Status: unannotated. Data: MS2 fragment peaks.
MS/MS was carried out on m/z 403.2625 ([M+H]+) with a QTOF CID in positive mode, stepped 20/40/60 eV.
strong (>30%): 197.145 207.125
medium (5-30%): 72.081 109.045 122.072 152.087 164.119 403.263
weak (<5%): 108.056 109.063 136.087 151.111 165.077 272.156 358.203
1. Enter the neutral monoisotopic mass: 402.2543
2. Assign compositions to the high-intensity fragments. 207.125 C10H15N4O+, 197.145 C11H18FN2+, 152.087 C9H11FN+, 109.045 C7H6F+, 72.081 C4H10N+
3. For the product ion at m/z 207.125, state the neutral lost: C11H17FN2
4. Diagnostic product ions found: 109.045 = fluorobenzyl
5. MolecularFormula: C21H31FN6O
6. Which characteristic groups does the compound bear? tertiary amine; urea; benzene ring; aryl fluoride
7. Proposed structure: CN(C)CCN(Cc1ccc(F)cc1)C(=O)NCCc1nnc2n1CCCCC2
